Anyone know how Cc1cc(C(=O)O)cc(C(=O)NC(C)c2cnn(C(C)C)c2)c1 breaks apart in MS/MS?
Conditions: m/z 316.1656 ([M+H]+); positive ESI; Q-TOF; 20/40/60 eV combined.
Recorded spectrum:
High: [95.0610	316.1662]
Mid: [137.1079	147.0448	162.0556	163.0396	180.0662	256.1089	274.1193]
Low: [68.0503	79.0550	134.0606]
